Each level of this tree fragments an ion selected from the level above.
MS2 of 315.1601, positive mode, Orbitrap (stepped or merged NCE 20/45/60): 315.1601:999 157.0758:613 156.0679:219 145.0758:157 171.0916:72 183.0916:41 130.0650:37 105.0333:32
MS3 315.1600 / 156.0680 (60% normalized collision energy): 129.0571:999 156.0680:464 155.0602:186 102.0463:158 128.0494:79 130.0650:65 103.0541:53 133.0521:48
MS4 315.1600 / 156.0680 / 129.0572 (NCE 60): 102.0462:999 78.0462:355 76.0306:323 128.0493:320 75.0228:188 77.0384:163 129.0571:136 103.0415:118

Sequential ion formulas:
C20H19N4+, minus C10H11N2 gives C10H8N2+, minus CHN gives C9H7N+
ADDUCT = [M+H]+
FORMULA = C20H18N4
SMILES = Cc1nc2ccccc2n1C1CN(c2ccnc3ccccc23)C1
